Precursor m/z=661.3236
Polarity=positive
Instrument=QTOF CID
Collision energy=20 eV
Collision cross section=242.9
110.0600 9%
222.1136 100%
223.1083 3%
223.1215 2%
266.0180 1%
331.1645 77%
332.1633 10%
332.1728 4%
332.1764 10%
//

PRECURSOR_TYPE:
[2M+H]+
So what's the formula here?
C18H22N2O4
Fragment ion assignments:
331.1645 C18H23N2O4+; 222.1136 C12H16NO3+; 110.0600 C6H8NO+
Suggested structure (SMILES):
Cc1noc(C)c1COc1ccccc1C(=O)N1CCC(C)(O)C1
